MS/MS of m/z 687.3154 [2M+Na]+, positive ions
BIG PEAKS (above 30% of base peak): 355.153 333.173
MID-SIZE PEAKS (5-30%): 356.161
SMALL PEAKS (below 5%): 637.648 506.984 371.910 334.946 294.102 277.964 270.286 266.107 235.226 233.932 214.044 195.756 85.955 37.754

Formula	C20H20N4O
Rdbe	13
Smiles	O=C(CCn1ccnn1)N1CCc2ccccc2C1c1ccccc1
Instrument	Bruker timsTOF Pro 2
Collision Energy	20 eV
Ccs	248.1
